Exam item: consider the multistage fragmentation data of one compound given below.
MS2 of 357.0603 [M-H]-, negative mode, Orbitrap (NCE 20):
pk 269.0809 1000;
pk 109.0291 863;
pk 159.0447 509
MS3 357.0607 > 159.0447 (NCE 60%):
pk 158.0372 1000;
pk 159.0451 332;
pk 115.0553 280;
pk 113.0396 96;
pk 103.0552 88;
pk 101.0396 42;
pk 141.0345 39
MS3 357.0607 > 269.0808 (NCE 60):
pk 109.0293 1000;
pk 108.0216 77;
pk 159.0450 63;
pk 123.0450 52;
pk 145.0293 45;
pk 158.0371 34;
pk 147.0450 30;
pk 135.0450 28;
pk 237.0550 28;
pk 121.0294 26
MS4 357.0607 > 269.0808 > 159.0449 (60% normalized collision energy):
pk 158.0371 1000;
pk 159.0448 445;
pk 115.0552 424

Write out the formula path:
C18H13O8- -(C8H6O6)-> C10H7O2-
C18H13O8- -(C2O4)-> C16H13O4- -(C6H6O2)-> C10H7O2-
Formula: C18H14O8
Class: Phenylpropanoids and polyketides > Stilbenes
Smiles: c1(C=CC(=O)O)ccc(O)c(O)c1C(=Cc1ccc(O)c(O)c1)C(=O)O
